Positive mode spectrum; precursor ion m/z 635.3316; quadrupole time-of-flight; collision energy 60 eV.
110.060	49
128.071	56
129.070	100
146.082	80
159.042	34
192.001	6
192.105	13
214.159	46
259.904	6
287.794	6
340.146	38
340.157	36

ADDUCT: [2M+H]+
NEUTRAL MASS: 317.1627
FORMULA: C18H23NO4
PRECURSOR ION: C36H47N2O8+
FRAGMENTS: 214.159 C15H20N+, 146.082 C6H12NO3+, 129.070 C10H9+, 128.071 C6H10NO2+, 110.060 C6H8NO+
NAME: 2-{4-[2-(1,2,3,4-tetrahydronaphthalen-2-yl)acetyl]morpholin-2-yl}acetic acid
SMILES: O=C(O)CC1CN(C(=O)CC2CCc3ccccc3C2)CCO1
